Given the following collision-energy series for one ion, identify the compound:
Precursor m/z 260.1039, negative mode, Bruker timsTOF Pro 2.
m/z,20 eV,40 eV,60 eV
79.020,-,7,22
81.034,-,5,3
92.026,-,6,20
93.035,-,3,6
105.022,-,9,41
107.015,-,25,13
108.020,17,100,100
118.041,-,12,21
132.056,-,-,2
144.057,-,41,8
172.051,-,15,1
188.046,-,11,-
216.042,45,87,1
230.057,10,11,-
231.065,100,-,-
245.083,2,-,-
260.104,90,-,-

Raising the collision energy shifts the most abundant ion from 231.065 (C11H9N3O3-) to 108.020 (C4H2N3O-).
What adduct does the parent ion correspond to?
[M-H]-
What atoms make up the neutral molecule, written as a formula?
C13H15N3O3
Can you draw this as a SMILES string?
CCOc1ccc(C(=O)Nc2cc[nH]n2)cc1OC
